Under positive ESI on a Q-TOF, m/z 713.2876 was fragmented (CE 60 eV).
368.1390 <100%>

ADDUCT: [2M+Na]+
NEUTRAL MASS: 345.1489
FORMULA: C18H20FN3O3
